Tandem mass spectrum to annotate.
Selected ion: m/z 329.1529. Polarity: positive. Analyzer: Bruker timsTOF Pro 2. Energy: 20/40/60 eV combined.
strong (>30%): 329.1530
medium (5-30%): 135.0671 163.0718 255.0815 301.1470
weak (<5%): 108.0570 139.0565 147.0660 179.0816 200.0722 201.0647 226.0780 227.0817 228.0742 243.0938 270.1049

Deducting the [M+H]+ adduct from the precursor gives 329.1529 - 1.0073 = 328.1456 Da.
Formula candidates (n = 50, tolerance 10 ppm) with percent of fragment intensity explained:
C13H18F2N6O2 -0.9 ppm, 74%
C16H17FN6O +2.5 ppm, 96%
C16H20N6S -4.2 ppm, 70%
C19H16N6 +6.0 ppm, 69%
C13H21FN6OS -7.7 ppm, 70%
Consensus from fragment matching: C16H17FN6O (+2.5 ppm error, RDBE 11).
Reading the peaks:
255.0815 C12H8FN6+, loss of C4H10O
163.0718 C6H7N6+, loss of C10H11FO
139.0565 C8H8FO+, loss of C8H10N6
Assigned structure COc1ccc(C2CCN(c3ncnc4c3nnn4C)C2)cc1F; molecular formula C16H17FN6O.
